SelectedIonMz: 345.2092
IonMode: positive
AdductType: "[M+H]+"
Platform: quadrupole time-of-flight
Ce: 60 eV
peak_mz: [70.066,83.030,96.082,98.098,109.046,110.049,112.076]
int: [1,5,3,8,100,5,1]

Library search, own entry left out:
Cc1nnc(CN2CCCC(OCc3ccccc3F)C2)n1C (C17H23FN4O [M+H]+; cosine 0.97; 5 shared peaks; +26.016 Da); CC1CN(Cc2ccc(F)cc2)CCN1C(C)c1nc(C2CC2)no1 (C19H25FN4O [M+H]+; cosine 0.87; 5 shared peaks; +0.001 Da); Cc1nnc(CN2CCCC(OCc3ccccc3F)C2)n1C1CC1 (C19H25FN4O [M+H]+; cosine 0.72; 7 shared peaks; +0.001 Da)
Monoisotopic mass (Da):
344.2012
Determine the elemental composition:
C19H25FN4O
What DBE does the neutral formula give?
9
In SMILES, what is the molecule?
Fc1ccccc1COC1CCCN(Cc2nnc3n2CCCC3)C1
